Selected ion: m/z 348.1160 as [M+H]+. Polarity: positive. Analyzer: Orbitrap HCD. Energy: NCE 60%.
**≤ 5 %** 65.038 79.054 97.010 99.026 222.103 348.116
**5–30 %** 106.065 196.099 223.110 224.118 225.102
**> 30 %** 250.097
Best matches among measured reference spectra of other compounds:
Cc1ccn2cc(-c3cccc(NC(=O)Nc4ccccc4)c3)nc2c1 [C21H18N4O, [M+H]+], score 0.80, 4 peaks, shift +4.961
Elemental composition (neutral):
C20H17N3OS
How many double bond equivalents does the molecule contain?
14
Does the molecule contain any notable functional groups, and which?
amide; benzene ring; thiophene; imidazole
Tentative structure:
Cc1ccc2nc(-c3ccc(NC(=O)Cc4cccs4)cc3)[nH]c2c1
